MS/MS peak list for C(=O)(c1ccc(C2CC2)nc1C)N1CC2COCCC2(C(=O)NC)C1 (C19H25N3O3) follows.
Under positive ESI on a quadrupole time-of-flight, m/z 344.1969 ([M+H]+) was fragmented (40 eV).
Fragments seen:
Large (> 30 %):
132.0815 [C9H10N+],160.0765 [C10H10NO+]
Medium (5–30 %):
117.0579 [C8H7N+],162.0922 [C10H12NO+],344.1975 [C19H26N3O3+]
Small (≤ 5 %):
105.0704,185.1293 [C9H17N2O2+]
